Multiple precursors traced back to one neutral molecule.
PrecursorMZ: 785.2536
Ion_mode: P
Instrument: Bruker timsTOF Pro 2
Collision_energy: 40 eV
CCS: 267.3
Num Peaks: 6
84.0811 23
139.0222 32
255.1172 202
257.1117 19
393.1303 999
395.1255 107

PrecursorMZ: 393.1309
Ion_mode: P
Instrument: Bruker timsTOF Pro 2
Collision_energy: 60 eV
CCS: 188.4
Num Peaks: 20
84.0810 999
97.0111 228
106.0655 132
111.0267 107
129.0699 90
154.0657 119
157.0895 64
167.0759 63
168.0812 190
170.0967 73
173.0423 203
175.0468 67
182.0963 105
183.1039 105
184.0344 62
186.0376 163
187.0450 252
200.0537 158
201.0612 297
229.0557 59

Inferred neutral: 392.1232 from 785.2536 as [2M+H]+, 392.1236 from 393.1309 as [M+H]+
1. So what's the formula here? C19H24N2O3S2
2. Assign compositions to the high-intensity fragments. from the [M+H]+ precursor, 200.0537 C12H10NS+, 186.0376 C11H8NS+, 106.0655 C7H8N+, 97.0111 C5H5S+, 84.0810 C5H10N+
3. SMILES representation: Cc1ccc(S(=O)(=O)N2CCCCC2)cc1NC(=O)CCc1ccsc1
